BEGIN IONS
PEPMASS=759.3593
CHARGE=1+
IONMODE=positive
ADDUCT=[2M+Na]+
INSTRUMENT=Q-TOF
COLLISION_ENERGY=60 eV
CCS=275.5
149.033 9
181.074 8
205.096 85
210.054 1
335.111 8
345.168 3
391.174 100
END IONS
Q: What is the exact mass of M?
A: 368.1848
Q: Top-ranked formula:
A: C20H24N4O3
Q: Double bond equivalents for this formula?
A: 11
Q: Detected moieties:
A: carboxylic acid; amide; benzene ring; indole; pyrazole
Q: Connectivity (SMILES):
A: Cc1cc(C(=O)NC(Cc2c[nH]c3ccccc23)C(=O)O)nn1C(C)(C)C
